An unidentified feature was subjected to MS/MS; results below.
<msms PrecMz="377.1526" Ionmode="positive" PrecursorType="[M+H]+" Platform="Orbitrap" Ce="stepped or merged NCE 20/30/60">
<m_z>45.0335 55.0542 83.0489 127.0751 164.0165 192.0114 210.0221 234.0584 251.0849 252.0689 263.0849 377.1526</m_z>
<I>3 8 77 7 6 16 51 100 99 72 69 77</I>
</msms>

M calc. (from [M+H]+): 377.1526 - 1.0073 = 376.1453 Da
Taking C19H24N2O4S from the 58 candidates at 5 ppm (-0.9 ppm error, RDBE 9).
Can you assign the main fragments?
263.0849 C13H15N2O2S+, loss of C6H10O2
251.0849 C12H15N2O2S+, loss of C7H10O2
234.0584 C12H12NO2S+, loss of C7H13NO2
192.0114 C9H6NO2S+, loss of C10H19NO2
127.0751 C7H11O2+, loss of C12H14N2O2S
83.0489 C5H7O+, loss of C14H18N2O3S
55.0542 C4H7+, loss of C15H18N2O4S
Matched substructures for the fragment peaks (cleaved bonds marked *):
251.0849 *N(*)C(=O)c1c(C)sc2ccn(CCC)c(=O)c12
234.0584 *C(=O)c1c(C)sc2ccn(CCC)c(=O)c12
192.0114 *C(=O)c1c(C)sc2ccn(*)c(=O)c12
127.0751 *CCC1(CC*)OCCO1
Verdict: 3-{1,4-DIOXA-8-AZASPIRO[4.5]DECANE-8-CARBONYL}-2-METHYL-5-PROPYL-4H,5H-THIENO[3,2-C]PYRIDIN-4-ONE, formula C19H24N2O4S, SMILES c1(=O)c2c(C(=O)N3CCC4(CC3)OCCO4)c(C)sc2ccn1CCC.
